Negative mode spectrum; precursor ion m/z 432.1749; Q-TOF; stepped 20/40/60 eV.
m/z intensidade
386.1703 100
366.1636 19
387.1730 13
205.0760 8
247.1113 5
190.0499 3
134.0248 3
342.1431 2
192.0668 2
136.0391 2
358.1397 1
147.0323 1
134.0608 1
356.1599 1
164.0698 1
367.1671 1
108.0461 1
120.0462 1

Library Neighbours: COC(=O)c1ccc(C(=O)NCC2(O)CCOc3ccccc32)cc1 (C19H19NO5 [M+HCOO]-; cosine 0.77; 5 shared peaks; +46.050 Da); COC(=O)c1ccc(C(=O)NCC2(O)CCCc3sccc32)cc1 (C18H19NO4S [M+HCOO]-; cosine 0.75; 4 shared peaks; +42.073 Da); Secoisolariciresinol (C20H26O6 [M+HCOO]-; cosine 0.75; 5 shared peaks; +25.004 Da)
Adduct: [M+HCOO]-
Candidate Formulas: C18H24F3N3O3 (-0.7 ppm), C14H20F3N9O (+6.2 ppm), C15H28F3N3O3S (-9.4 ppm); 82 CHNOPSFCl formulas within 10 ppm
Formula: C18H24F3N3O3
Fragments: 386.1703 C18H23F3N3O3-, 366.1636 C18H22F2N3O3-, 190.0499 C10H8NO3-
Smiles: N(C(=O)CN1CCCN(CC(F)(F)F)CC1)c1ccc2c(c1)OCCCO2
